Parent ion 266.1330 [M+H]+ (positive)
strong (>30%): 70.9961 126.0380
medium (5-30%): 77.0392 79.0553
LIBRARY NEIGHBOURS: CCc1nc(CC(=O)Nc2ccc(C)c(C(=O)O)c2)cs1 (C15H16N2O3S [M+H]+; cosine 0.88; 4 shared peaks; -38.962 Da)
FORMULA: C13H19N3OS
FRAGMENTS: 126.0380 C6H8NS+, 79.0553 C6H7+, 77.0392 C6H5+
GROUPS: urea, thiazole, alkyne
SMILES: C#CC(NC(=O)NCc1csc(CC)n1)C(C)C
NAME: 1-[(2-ethyl-1,3-thiazol-4-yl)methyl]-3-(4-methylpent-1-yn-3-yl)urea
INSTRUMENT: Bruker timsTOF Pro 2
COLLISION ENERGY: 60 eV
CCS: 164.3
